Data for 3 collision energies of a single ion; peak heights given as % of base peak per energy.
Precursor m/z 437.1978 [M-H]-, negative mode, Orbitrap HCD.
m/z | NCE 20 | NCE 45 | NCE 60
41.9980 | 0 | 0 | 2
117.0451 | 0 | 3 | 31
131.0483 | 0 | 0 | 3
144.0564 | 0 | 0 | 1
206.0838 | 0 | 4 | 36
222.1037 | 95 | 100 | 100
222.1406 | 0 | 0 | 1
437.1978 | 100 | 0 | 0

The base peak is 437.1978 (C27H25N4O2-) when the collision energy is low and 222.1037 (C14H12N3-) when it is high.
FORMULA: C27H26N4O2
SMILES: COCCn1cc(CC(=O)NC(c2ccccc2)c2nc3ccccc3[nH]2)c2ccccc21
